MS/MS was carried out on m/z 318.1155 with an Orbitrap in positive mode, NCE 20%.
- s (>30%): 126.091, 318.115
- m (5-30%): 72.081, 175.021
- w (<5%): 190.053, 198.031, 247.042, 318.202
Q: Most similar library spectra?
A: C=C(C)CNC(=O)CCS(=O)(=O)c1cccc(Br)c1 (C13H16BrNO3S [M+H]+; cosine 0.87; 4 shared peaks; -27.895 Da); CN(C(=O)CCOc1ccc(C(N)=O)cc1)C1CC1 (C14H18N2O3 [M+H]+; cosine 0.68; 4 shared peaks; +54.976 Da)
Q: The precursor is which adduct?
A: [M+H]+
Q: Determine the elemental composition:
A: C17H19NO3S
Q: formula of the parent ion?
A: C17H20NO3S+
Q: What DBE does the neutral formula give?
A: 9
Q: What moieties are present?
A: amide; sulfone; benzene ring; pyrrolidine
Q: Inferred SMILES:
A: O=C(CCS(=O)(=O)c1ccc2ccccc2c1)N1CCCC1
Q: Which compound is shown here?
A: 2-naphthyl 3-oxo-3-(1-pyrrolidinyl)propyl sulfone
